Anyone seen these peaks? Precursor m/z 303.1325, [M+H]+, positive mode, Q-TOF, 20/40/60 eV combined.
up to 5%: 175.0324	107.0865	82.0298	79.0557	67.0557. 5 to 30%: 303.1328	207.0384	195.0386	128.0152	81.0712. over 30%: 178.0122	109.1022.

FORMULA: C14H17F3N2O2
SMILES: Cc1noc(C(F)(F)F)c1C(=O)NCC1(C2CC2)CCC1
